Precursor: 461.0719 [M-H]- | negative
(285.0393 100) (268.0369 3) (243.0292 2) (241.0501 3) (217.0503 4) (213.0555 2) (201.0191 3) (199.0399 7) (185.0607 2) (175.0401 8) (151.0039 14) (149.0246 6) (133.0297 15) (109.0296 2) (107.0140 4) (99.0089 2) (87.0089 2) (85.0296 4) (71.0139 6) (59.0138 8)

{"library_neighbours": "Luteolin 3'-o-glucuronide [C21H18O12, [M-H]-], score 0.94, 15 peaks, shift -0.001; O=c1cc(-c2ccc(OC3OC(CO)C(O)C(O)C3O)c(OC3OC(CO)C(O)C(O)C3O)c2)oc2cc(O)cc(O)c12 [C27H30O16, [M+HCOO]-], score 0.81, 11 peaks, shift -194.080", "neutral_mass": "462.0798", "formula": "C21H18O12", "diagnostic_ions": "151.0039 = flavonoid A-ring RDA ion (1,3A-), 59.0138 = acetate or sugar cross-ring ion", "class": "Flavonoid glycosides", "np_class": "Shikimates and Phenylpropanoids; Flavonoids", "name": "Luteolin-7-glucuronide", "smiles": "O=C(O)C1OC(Oc2cc(O)c3c(=O)cc(-c4ccc(O)c(O)c4)oc3c2)C(O)C(O)C1O", "instrument": "Orbitrap ID-X", "collision_energy": "NCE 60%"}
